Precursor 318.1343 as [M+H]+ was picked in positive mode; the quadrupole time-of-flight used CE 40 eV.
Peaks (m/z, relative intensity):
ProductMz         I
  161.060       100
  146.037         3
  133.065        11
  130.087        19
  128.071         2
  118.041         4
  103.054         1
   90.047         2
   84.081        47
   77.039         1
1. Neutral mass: 317.1263
2. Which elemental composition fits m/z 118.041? C8H6O+
3. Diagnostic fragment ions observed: 84.081 = tetrahydropyridinium (piperidine type)
4. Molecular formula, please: C17H19NO5
5. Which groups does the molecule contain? carboxylic acid, amide, methoxy, benzene ring, piperidine, furan
6. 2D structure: COc1ccc2c(CC(=O)N3CCCCC3C(=O)O)coc2c1
